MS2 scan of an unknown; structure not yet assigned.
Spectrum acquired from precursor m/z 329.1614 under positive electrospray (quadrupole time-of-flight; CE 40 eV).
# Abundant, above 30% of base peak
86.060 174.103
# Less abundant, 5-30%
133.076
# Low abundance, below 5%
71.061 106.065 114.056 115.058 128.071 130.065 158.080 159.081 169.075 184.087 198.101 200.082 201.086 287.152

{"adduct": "[M+H]+", "formula": "C17H20N4O3", "smiles": "n1(C)cc(NC(=O)C2CN(C(C)=O)CCO2)c(-c2ccccc2)n1"}
